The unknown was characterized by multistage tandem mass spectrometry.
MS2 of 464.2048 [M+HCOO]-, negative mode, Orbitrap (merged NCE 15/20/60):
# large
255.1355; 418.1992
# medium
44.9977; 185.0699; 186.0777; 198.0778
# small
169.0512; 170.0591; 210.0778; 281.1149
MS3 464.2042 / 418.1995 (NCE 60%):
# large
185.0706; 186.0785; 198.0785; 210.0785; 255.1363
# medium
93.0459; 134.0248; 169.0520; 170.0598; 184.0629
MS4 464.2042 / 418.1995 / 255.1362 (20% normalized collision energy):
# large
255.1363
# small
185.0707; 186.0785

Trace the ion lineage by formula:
C23H26N7O4-, minus CH2O2 gives C22H24N7O2-, minus C9H9NO2 gives C13H15N6-
- Elemental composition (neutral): C22H25N7O2
- Resolved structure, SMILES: CCOc1ccccc1NC(=O)N1CCN(c2ccc(Nc3cccnc3)nn2)CC1
